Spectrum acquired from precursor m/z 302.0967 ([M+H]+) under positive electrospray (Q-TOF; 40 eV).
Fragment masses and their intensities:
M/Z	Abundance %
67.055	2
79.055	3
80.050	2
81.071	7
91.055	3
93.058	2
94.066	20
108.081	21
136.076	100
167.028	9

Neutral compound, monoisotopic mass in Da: 301.0885
Key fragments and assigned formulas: 136.076 C8H10NO+; 108.081 C7H10N+; 94.066 C6H8N+
State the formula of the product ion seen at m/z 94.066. C6H8N+
For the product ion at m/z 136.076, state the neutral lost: C7H6N2OS
What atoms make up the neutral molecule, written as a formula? C15H15N3O2S
Best-matching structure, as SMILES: Cc1csc2c(=O)n(Cc3nc4c(o3)CCCC4)cnc12
